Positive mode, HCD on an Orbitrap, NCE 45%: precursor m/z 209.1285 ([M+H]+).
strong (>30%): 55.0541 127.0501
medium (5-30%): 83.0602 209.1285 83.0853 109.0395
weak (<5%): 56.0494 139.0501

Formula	C11H16N2O2
Name	3-cyclohexyl-1-methyl-1H-pyrazole-4-carboxylic acid
Smiles	Cn1cc(C(=O)O)c(C2CCCCC2)n1
